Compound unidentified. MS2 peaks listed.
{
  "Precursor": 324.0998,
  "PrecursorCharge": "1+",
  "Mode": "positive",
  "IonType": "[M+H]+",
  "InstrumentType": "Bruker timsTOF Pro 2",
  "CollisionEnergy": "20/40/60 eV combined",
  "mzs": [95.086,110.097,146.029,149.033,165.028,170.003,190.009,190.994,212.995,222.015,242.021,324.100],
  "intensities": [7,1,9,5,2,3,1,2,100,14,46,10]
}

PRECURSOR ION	C12H17F3N3O2S+
FRAGMENTS	242.021 C6H7F3N3O2S+; 212.995 C5H4F3N2O2S+; 170.003 C5H4N3O2S+; 149.033 C5H4F3N2+; 95.086 C7H11+
FORMULA	C12H16F3N3O2S
GROUPS	sulfonamide, pyrrolidine, pyrazole, trifluoromethyl
SMILES	C1N(S(=O)(=O)c2cn(C)nc2C(F)(F)F)CCC12CCC2
